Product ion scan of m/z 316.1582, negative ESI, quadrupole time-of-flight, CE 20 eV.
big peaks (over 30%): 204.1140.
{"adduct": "[M-H]-", "neutral_mass": "317.1652", "formula": "C16H20FN5O", "fragments": "204.1140 C11H14N3O-", "smiles": "c1cncc(F)c1NC(=O)Nc1cc(CC2CCCCC2)n[nH]1", "name": "3-[3-(cyclohexylmethyl)-1H-pyrazol-5-yl]-1-(3-fluoropyridin-4-yl)urea"}
